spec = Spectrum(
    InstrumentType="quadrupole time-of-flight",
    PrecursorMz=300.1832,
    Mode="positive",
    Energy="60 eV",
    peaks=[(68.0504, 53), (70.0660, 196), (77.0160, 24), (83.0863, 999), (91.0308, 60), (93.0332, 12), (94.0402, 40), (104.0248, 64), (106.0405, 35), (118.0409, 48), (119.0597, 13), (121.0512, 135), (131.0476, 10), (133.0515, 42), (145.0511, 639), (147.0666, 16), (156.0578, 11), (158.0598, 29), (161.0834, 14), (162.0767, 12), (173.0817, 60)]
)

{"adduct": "[M+H]+", "precursor_ion": "C16H22N5O+", "formula": "C16H21N5O", "groups": "amide; aniline nitrogen; nitrile; pyrrolidine", "name": "5-[(1-cyclohexanecarbonylpyrrolidin-3-yl)amino]pyrazine-2-carbonitrile", "smiles": "N#Cc1cnc(NC2CCN(C(=O)C3CCCCC3)C2)cn1"}
